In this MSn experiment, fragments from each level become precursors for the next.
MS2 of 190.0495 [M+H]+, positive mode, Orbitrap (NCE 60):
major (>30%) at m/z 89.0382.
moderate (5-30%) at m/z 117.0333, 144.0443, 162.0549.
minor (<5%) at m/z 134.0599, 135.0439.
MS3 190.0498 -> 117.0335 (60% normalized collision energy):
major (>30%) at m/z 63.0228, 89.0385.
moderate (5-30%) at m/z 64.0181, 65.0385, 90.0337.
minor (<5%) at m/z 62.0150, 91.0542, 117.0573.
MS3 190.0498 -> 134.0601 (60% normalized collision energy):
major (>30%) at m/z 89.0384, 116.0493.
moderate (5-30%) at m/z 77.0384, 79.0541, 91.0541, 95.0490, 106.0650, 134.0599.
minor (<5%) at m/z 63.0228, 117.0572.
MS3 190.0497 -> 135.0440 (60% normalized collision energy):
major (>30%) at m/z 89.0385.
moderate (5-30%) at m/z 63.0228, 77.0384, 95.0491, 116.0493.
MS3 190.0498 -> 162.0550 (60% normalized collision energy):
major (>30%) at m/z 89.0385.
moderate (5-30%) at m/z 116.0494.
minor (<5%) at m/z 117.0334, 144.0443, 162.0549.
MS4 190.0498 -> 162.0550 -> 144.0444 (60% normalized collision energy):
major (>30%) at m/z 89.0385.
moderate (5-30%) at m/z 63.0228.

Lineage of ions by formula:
C10H8NO3+ -(C2O2)-> C8H8NO+
C10H8NO3+ -(C2HNO)-> C8H7O2+
C10H8NO3+ -(CO)-> C9H8NO2+ -(H2O)-> C9H6NO+
formula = C10H7NO3
smiles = c1c(C(=O)O)[nH]c(=O)c2ccccc12
